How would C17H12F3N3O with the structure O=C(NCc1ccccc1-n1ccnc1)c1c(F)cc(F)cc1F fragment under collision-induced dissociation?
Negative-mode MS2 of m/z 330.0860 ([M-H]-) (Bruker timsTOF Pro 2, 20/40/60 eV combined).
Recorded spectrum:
90.9992 / 0.10
111.0056 / 0.82
131.0118 / 1.00
143.0616 / 0.03
198.0674 / 0.07
